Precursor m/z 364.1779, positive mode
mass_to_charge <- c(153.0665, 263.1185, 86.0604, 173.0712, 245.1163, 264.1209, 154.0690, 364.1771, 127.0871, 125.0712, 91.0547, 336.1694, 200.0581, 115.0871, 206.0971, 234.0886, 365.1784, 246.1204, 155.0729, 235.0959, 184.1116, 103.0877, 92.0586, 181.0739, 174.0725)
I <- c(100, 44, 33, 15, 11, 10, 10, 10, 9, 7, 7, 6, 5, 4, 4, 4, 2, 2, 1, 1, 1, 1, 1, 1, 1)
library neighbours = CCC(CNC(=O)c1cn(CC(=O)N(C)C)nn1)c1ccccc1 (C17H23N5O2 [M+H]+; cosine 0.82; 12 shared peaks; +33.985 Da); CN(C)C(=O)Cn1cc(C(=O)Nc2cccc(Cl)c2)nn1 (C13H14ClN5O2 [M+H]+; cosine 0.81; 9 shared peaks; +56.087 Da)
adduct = [M+H]+
candidate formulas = C16H29NO6S (-2.6 ppm), C20H21N5O2 (+3.0 ppm), C11H27ClFN5O5 (+5.9 ppm), C15H19F2N9 (-7.0 ppm); 54 CHNOPSFCl formulas within 10 ppm
formula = C20H21N5O2
smiles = CN(C)C(=O)Cn1cc(C(=O)Nc2ccccc2Cc2ccccc2)nn1
instrument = Bruker timsTOF Pro 2
collision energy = 20 eV
ccs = 182.9
